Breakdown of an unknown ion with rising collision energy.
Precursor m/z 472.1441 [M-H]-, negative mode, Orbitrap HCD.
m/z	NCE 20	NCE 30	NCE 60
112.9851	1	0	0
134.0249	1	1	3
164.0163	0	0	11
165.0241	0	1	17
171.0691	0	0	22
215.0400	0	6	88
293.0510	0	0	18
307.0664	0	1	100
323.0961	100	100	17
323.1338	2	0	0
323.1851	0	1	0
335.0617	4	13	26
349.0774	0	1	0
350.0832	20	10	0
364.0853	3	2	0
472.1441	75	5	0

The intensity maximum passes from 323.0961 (C17H15N4OS-) at low energy to 307.0664 (C16H11N4OS-) at high energy.
Formula	C25H23N5O3S
Smiles	COc1ccc(NC(=O)C2=C(C)Nc3nc(-c4cccs4)nn3C2c2ccccc2OC)cc1
